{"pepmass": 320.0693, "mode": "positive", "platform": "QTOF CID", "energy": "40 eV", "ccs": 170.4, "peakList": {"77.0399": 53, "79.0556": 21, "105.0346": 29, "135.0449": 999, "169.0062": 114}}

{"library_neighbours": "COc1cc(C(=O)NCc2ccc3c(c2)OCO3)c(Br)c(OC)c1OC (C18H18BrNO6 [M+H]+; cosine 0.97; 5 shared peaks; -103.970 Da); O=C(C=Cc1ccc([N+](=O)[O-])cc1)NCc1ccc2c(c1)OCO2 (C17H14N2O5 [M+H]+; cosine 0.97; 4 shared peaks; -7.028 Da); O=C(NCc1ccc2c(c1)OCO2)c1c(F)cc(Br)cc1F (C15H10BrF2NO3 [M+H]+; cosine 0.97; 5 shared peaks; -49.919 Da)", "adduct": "[M+H]+", "neutral_mass": "319.0611", "formula": "C16H14ClNO4", "fragments": "169.0062 C8H6ClO2+; 135.0449 C8H7O2+; 77.0399 C6H5+", "smiles": "COc1cccc(Cl)c1C(=O)NCc1ccc2c(c1)OCO2"}
